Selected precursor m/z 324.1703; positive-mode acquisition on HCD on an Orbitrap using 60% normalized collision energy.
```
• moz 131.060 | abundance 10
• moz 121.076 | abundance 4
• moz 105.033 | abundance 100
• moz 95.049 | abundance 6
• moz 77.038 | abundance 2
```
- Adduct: [M+H]+
- How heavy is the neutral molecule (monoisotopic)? 323.1634
- Candidate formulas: C19H21N3O2 (-1.1 ppm), C11H23ClFN7O (-2.0 ppm), C12H18FN9O (+3.7 ppm); 14 CHNOPSFCl formulas within 5 ppm
- What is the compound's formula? C19H21N3O2
- Identify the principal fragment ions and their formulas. 131.060 C8H7N2+; 121.076 C7H9N2+; 105.033 C7H5O+
- Any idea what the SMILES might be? CC(C)C(NC(=O)c1ccccc1)C(=O)NN=Cc1ccccc1
